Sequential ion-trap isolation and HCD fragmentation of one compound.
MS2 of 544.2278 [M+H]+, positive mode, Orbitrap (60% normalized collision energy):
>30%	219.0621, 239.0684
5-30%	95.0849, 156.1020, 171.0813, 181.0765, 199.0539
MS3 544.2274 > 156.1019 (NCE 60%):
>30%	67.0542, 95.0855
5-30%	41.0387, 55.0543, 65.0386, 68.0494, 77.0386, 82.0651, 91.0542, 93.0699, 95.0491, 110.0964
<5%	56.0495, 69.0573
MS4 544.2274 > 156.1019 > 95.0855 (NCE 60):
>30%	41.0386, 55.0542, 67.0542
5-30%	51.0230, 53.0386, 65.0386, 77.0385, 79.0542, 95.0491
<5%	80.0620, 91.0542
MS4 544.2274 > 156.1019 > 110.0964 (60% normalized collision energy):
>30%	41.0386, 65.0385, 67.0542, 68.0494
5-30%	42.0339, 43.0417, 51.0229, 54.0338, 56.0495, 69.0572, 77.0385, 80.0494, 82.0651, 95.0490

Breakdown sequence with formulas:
C28H32F6NO3+ -(C20H18F6O)-> C8H14NO2+ -(CH3NO2)-> C7H11+
C28H32F6NO3+ -(C20H18F6O)-> C8H14NO2+ -(CH2O2)-> C7H12N+
Q: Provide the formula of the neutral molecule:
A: C28H31F6NO3
Q: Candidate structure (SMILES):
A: FC(F)(F)C1CCC(Oc2ccc3ccc(C(C)N4C5CCC4CC(C(=O)O)C5)cc3c2C(F)(F)F)CC1
Q: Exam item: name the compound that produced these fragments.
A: Autotaxin modulator 1
